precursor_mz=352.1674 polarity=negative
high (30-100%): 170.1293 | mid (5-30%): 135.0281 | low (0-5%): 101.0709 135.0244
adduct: [M+HCOO]-
neutral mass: 307.1696
formula: C16H22FN3O2
fragments: 170.1293 C8H16N3O-, 101.0709 C4H9N2O-
smiles: NCCNC(=O)C1CCCN(C(=O)Cc2cccc(F)c2)C1
name: N-(2-aminoethyl)-1-[2-(3-fluorophenyl)acetyl]piperidine-3-carboxamide
instrument: Bruker timsTOF Pro 2
collision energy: 40 eV
ccs: 181.3
